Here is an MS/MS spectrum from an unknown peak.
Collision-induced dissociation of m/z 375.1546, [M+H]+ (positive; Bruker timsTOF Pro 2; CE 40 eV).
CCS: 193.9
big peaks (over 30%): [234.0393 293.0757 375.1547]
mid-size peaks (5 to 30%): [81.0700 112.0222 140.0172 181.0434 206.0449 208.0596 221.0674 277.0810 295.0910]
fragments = 293.0757 C14H14FN2O2S+; 277.0810 C14H14FN2OS+; 234.0393 C12H9FNOS+
formula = C20H23FN2O2S
groups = amide, benzene ring, morpholine, thiazole, aryl fluoride
smiles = Cc1nc(Cc2ccc(F)cc2)sc1C(=O)N1CCOCC12CCCC2
